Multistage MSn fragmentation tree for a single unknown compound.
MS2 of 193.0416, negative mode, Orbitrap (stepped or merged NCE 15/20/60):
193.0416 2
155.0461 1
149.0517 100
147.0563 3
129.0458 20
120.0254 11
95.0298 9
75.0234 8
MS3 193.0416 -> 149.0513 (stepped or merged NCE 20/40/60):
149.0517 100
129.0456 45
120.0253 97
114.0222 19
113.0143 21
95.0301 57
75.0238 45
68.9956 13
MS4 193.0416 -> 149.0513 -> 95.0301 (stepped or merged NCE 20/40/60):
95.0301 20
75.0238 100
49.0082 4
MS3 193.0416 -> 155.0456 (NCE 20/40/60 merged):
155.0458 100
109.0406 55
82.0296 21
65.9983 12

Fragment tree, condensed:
C9H6FN2O2- -(CO2)-> C8H6FN2- -(C2H2N2)-> C6H4F-
1. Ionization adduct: [M-H]-
2. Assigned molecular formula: C9H7FN2O2
3. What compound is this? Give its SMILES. Cn1ncc2ccc(F)c(C(=O)O)c21
